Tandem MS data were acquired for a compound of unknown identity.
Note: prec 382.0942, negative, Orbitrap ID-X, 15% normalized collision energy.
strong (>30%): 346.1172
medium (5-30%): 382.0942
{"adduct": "[M+Cl]-", "neutral_mass": "347.1245", "precursor_ion": "C18H16ClF3N3O-", "fragments": "346.1172 C18H15F3N3O-", "neutral_losses": "ClH (hydrogen chloride) to 346.1172", "formula": "C18H16F3N3O", "rdbe": "11", "groups": "amide; benzene ring; imidazole; trifluoromethyl", "smiles": "Cc1cc(C)cc(NC(=O)Cn2c(C(F)(F)F)nc3ccccc32)c1"}
